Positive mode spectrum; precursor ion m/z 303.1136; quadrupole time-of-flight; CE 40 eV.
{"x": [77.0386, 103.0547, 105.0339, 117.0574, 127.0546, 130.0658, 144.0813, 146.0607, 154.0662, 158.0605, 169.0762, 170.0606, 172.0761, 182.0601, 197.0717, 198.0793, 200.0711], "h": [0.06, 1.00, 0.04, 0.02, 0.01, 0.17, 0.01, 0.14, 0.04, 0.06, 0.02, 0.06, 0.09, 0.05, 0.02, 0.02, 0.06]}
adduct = [M+H]+
neutral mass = 302.1055
candidate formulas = C7H17F2N6O3P (-1.5 ppm), C19H14N2O2 (+2.6 ppm), C11H19ClN6S (-5.7 ppm), C15H20ClFO3 (-7.2 ppm), C10H17F3N2O5 (-8.7 ppm); 49 CHNOPSFCl formulas within 10 ppm
formula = C19H14N2O2
fragments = 158.0605 C10H8NO+, 146.0607 C9H8NO+, 130.0658 C9H8N+, 77.0386 C6H5+
diagnostic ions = 77.0386 = phenyl
smiles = c1(COc2ccc3ncccc3c2)coc(-c2ccccc2)n1
name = 6-[(2-phenyl-1,3-oxazol-4-yl)methoxy]quinoline
